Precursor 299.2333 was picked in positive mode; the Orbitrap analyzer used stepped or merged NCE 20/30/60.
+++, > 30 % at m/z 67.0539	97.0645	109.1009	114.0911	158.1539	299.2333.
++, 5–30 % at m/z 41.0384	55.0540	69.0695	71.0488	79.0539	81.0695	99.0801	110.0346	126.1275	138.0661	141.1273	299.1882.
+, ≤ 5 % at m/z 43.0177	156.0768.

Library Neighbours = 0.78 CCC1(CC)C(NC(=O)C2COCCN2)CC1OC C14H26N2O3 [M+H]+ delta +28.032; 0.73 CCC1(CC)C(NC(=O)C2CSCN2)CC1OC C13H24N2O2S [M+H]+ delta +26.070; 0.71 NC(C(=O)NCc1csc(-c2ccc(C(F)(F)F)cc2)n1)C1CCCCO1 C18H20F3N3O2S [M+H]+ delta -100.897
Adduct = [M+H]+
Candidate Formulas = C16H30N2O3 (+1.3 ppm)
Formula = C16H30N2O3
Precursor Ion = C16H31N2O3+
Fragments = 158.1539 C9H20NO+; 141.1273 C9H17O+; 126.1275 C8H16N+; 114.0911 C6H12NO+; 109.1009 C8H13+; 97.0645 C6H9O+; 71.0488 C4H7O+; 67.0539 C5H7+
Smiles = CCC1(CC)C(NC(=O)C(N)C2CCOCC2)CC1OC
